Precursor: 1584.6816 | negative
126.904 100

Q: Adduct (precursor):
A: [M+Cl]-
Q: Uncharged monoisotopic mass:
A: 1549.7133
Q: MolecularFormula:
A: C35H44I6N6O15
Q: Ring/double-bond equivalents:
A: 14
Q: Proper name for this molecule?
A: iodixanol
Q: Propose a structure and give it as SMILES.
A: CC(=O)N(CC(O)CN(C(C)=O)c1c(I)c(C(=O)NCC(O)CO)c(I)c(C(=O)NCC(O)CO)c1I)c1c(I)c(C(=O)NCC(O)CO)c(I)c(C(=O)NCC(O)CO)c1I
Q: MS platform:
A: Orbitrap ID-X
Q: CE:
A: NCE 15/20/60 merged
